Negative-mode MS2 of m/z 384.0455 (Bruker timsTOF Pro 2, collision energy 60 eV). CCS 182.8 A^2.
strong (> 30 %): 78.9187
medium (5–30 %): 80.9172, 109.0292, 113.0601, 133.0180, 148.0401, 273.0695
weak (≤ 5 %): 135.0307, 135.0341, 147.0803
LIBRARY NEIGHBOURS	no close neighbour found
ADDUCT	[M-H]-
FORMULA	C16H20BrNO5
SMILES	COc1cc(Br)c(CNC(=O)C2(C(=O)O)CC2(C)C)cc1OC
NAME	1-{[(2-bromo-4,5-dimethoxyphenyl)methyl]carbamoyl}-2,2-dimethylcyclopropane-1-carboxylic acid
